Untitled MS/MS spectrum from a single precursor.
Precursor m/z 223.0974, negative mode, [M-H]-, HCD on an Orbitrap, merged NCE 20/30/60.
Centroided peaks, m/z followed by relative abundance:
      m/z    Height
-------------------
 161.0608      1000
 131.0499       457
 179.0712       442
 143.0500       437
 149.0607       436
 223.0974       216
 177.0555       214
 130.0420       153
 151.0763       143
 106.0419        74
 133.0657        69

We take [M-H]-, so the intact neutral weighs 223.0974 + 1.0073 = 224.1047 Da.
Mass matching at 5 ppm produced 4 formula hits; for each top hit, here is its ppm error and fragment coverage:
C10H18F2OS +0.2 ppm, 19%
C12H16O4 -0.8 ppm, 87%
C7H17ClN4O2 +3.0 ppm, 29%
C6H17N4O3P +3.8 ppm, 67%
Formula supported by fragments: C12H16O4, -0.8 ppm, RDBE 5.
My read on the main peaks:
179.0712 C10H11O3-, loss of C2H4O
161.0608 C10H9O2-, loss of C2H6O2
149.0607 C9H9O2-, loss of C3H6O2 (methyl acetate or propionic acid)
143.0500 C10H7O-, loss of C2H8O3
131.0499 C9H7O-, loss of C3H8O3
Each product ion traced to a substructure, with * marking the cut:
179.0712 *C(O)C=Cc1cccc(O)c1CO
149.0607 *C=Cc1cccc(O)c1CO
Biosynthetic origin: Polyketides > Aromatic polyketides
Typical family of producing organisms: Sordariaceae
Top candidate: Sordariol, C12H16O4, SMILES OC(C)C(O)C=Cc1cccc(O)c1CO
